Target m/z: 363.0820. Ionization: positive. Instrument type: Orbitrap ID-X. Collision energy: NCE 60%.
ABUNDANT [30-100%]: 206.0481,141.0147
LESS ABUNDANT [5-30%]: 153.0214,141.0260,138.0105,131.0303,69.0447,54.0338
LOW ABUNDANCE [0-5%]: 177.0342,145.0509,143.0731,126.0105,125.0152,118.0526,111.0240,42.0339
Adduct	[M+H]+
Fragments	206.0481 C10H9ClN3+; 141.0147 C7H3F2O+; 125.0152 C7H6Cl+; 54.0338 C3H4N+
Formula	C17H13ClF2N4O
Rdbe	12
Smiles	O=C(NCCc1nc(-c2ccc(Cl)cc2)n[nH]1)c1cc(F)cc(F)c1
